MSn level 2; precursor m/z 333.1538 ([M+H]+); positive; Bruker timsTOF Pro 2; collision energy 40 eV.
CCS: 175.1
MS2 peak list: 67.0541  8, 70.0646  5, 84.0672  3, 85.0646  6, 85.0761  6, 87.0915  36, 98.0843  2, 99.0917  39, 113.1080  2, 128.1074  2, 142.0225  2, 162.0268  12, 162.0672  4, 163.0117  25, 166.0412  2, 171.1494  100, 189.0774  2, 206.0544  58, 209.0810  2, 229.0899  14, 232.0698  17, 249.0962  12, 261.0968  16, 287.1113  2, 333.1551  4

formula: C14H19F3N4O2
smiles: O=C(c1nc[nH]c1C(F)(F)F)N1CCN(C2CCOCC2)CC1
name: 1-(oxan-4-yl)-4-[5-(trifluoromethyl)-1H-imidazole-4-carbonyl]piperazine
